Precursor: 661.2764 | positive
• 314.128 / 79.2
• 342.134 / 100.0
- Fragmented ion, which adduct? [2M+Na]+
- Exact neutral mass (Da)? 319.1445
- Suggest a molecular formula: C15H18FN5O2
- Which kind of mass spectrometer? Bruker timsTOF Pro 2
- Which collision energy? stepped 20/40/60 eV
- Collision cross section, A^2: 248.9
